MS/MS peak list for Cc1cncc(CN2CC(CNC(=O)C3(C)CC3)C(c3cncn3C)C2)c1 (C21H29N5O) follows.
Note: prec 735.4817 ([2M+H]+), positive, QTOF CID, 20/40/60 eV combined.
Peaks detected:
108.082|3 261.172|30 364.214|2 368.245|100
